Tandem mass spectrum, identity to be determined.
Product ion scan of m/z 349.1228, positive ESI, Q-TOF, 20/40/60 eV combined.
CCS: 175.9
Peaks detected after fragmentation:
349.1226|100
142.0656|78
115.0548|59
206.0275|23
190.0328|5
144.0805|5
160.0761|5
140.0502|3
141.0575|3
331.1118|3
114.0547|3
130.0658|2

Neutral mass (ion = [M+H]+): 349.1228 - 1.0073 = 348.1155 Da.
Accurate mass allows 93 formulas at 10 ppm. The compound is C17H20N2O4S (+3.3 ppm, 9 rings plus double bonds).
Can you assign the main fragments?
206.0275 C10H8NO2S+, loss of C7H13NO2
190.0328 C10H8NOS+, loss of C7H13NO3
144.0805 C10H10N+, loss of C7H11NO4S
142.0656 C10H8N+, loss of C7H13NO4S
140.0502 C10H6N+, loss of C7H15NO4S
These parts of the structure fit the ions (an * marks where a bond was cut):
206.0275 *S(=O)(=O)c1cccc2ccc(C)nc12
144.0805 *c1cccc2ccc(C)nc12
142.0656 *c1cccc2ccc(C)nc12
140.0502 *c1cccc2ccc(C)nc12
Spectrum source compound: CCC1C(C(=O)O)CCN1S(=O)(=O)c1cccc2ccc(C)nc12, C17H20N2O4S.
Other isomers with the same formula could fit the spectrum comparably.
